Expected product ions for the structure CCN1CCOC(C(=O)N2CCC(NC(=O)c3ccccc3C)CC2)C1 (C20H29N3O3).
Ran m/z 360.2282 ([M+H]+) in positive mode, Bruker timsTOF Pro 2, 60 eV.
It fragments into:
65.0390 3 C5H5+
68.0498 2 C4H6N+
84.0810 100 C5H10N+
85.0528 7 C4H7NO+
86.0601 6 C4H8NO+
86.0966 28 C5H12N+
91.0548 96 C7H7+
114.0922 88 C6H12NO+
119.0498 65 C8H7O+
